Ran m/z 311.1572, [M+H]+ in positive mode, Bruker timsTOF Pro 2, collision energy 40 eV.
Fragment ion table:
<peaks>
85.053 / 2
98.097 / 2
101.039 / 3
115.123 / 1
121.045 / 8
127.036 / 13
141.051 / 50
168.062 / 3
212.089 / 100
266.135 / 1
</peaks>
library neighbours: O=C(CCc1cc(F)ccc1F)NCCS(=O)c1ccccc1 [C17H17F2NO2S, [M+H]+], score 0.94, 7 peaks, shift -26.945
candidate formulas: C13H21F3N2O3 (-1.6 ppm), C16H20F2N2O2 (+2.1 ppm), C11H20F6N2O (+6.3 ppm), C10H23ClN6O3 (-6.7 ppm); 28 CHNOPSFCl formulas within 10 ppm
formula: C16H20F2N2O2
fragments: 212.089 C11H12F2NO+; 168.062 C9H8F2N+; 141.051 C8H7F2+; 127.036 C7H5F2+; 121.045 C8H6F+; 101.039 C8H5+
rdbe: 7
smiles: c1(CCC(=O)N2CCNC(=O)C2C(C)C)cc(F)ccc1F
name: 4-[3-(2,5-difluorophenyl)propanoyl]-3-(propan-2-yl)piperazin-2-one
